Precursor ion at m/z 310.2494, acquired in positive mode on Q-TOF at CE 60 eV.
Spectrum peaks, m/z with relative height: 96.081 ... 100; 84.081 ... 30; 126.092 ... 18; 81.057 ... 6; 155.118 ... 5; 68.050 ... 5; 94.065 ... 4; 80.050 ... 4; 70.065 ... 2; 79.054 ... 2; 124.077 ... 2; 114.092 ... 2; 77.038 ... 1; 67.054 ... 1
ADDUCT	[M+H]+
FORMULA	C17H31N3O2
SMILES	N1(CC(=O)N(C)C2CCC(C)CC2)CCCC(NC(C)=O)C1
NAME	2-(3-acetamidopiperidin-1-yl)-N-methyl-N-(4-methylcyclohexyl)acetamide
